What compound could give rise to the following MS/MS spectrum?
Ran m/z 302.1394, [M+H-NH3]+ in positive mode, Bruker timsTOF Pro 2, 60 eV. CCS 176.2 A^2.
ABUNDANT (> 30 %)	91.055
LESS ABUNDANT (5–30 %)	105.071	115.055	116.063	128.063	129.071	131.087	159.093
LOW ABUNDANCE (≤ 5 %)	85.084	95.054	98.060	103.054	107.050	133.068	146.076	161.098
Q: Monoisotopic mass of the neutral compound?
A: 318.1580
Q: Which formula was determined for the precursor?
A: C17H20NO4+
Q: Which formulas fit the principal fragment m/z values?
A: 131.087 C10H11+, 129.071 C10H9+, 128.063 C10H8+, 116.063 C9H8+, 115.055 C9H7+, 105.071 C8H9+, 103.054 C8H7+, 91.055 C7H7+
Q: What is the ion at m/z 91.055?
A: C7H7+
Q: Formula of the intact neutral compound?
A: C17H22N2O4
Q: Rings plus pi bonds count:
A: 8
Q: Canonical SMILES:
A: NC(=O)C1(NC(=O)COc2ccc3c(c2)CCCC3)CC(O)C1
